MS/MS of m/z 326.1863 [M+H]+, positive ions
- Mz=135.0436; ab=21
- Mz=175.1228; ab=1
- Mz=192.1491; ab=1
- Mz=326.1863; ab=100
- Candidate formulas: C19H23N3O2 (0.0 ppm), C12H23N9S (-2.1 ppm), C14H24ClN7 (+2.6 ppm), C13H29Cl2N5 (-3.0 ppm); 13 CHNOPSFCl formulas within 5 ppm
- Top-ranked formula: C19H23N3O2
- Annotate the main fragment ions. 135.0436 C8H7O2+
- What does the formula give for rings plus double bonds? 10
- Structure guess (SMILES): Cc1ccc(O)cc1C(=O)N1CCCC2c3ncn(C)c3CCC21
- Which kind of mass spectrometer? Orbitrap ID-X
- Energy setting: NCE 20
